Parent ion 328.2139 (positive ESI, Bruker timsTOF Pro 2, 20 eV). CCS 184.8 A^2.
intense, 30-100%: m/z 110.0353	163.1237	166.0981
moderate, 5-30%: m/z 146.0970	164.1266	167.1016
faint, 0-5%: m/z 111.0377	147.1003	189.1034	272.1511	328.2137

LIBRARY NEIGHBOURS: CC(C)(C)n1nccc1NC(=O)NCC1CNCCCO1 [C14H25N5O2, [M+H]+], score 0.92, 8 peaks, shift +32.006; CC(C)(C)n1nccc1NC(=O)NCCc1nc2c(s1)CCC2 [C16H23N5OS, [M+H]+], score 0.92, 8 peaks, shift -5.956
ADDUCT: [M+H]+
FORMULA: C18H25N5O
FRAGMENTS: 166.0981 C8H12N3O+; 163.1237 C10H15N2+; 146.0970 C10H12N+; 110.0353 C4H4N3O+
RDBE: 9
SMILES: CN1CCN(C(=O)Nc2cnn(C(C)(C)C)c2)Cc2ccccc21
